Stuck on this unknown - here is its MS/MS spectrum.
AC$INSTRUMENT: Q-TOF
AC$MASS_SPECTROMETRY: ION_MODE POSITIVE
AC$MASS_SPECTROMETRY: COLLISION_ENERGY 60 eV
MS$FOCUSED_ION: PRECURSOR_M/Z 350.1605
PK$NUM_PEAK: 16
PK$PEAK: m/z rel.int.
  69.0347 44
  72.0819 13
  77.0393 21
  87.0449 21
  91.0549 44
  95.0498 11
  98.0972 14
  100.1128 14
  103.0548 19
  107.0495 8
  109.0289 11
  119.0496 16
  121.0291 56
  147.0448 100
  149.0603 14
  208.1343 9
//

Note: [M+H]+ assumed; M = 350.1605 - 1.0073 = 349.1532 Da.
54 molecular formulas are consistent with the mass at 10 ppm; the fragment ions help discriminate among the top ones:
C19H19N5O2 -1.9 ppm, 89%
C18H23NO6 +2.0 ppm, 89%
C16H20FN5O3 -5.1 ppm, 89%
C17H24N3O3P -6.6 ppm, 89%
Fragments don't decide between C18H23NO6 and C19H19N5O2 here. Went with C18H23NO6 (+2.0 ppm, RDBE 8).
Diagnostic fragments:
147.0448 C9H7O2+, loss of C9H17NO4
121.0291 C7H5O2+, loss of C11H19NO4
119.0496 C8H7O+, loss of C10H17NO5
103.0548 C8H7+, loss of C10H17NO6
98.0972 C6H12N+, loss of C12H12O6
91.0549 C7H7+, loss of C11H17NO6
87.0449 C4H7O2+, loss of C14H17NO4
77.0393 C6H5+, loss of C12H19NO6; phenyl
69.0347 C4H5O+, loss of C14H19NO5
Fragments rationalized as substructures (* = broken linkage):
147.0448 *CC1COc2ccccc2O1
121.0291 *COc1ccccc1O*
87.0449 *CCC(*)C(=O)O
77.0393 *c1ccccc1*
Answer: C18H23NO6, CCCN(CC1COc2ccccc2O1)C(=O)C1CCC(C(=O)O)O1
